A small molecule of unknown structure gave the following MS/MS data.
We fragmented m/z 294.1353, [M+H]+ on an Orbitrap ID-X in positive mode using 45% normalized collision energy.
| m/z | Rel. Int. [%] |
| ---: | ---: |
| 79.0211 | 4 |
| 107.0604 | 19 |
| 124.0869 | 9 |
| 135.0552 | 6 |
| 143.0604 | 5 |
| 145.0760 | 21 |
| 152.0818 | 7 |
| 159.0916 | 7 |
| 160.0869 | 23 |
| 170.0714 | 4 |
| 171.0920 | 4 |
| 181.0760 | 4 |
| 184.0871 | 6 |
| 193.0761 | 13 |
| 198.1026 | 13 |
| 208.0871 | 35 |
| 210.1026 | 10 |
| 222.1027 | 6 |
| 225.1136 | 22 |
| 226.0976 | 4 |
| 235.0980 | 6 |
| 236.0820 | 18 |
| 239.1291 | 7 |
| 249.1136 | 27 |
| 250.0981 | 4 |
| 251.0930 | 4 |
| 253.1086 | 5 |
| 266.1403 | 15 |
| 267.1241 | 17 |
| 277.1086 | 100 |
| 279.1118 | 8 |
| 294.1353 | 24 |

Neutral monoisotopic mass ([M+H]+): 294.1353 - 1.0073 = 293.1280 Da
With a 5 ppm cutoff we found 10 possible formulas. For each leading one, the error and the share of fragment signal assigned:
C8H17ClFN9 +0.3 ppm, 62%
C16H15N5O +1.2 ppm, 99%
C8H16F5N5O +1.8 ppm, 62%
C12H20FNO6 +1.9 ppm, 49%
C8H19N7O3S +3.5 ppm, 83%
The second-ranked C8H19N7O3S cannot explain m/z 160.0869, whereas C16H15N5O assigns it as C9H10N3+.
Formula C16H15N5O matches the most product ion signal (+1.2 ppm, 12 rings plus double bonds).
Peak-by-peak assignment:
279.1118 C15H13N5O+, loss of a methyl radical (CH3)
277.1086 C16H13N4O+, loss of ammonia (H3N)
266.1403 C15H16N5+, loss of carbon monoxide (CO)
160.0869 C9H10N3+, loss of C7H6N2O
145.0760 C9H9N2+, loss of C7H7N3O
124.0869 C6H10N3+, loss of C10H6N2O
107.0604 C6H7N2+, loss of C10H9N3O
Rough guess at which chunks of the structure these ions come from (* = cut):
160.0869 *N(*)c1ncnc2ccc(C)cc12
145.0760 *c1ncnc2ccc(C)cc12
Formula C16H15N5O - structure Cc1ccc2ncnc(N3Cc4nc(C)[nH]c(=O)c4C3)c2c1.
